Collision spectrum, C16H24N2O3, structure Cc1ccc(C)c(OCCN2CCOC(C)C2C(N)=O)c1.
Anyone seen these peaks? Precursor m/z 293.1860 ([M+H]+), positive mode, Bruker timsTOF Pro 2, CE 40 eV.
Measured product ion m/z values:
82.0658;5 C5H8N+
84.0448;8 C4H6NO+
84.0812;7 C5H10N+
98.0604;33 C5H8NO+
98.0968;6 C6H12N+
99.0682;64 C5H9NO+
105.0703;16 C8H9+
112.0764;7 C6H10NO+
121.0653;5 C8H9O+
121.1016;7 C9H13+
126.0920;100 C7H12NO+
134.0733;3 C9H10O+
142.0870;8 C7H12NO2+
149.0968;19 C10H13O+
220.1332;3 C13H18NO2+
248.1650;50 C15H22NO2+
CCS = 170.7
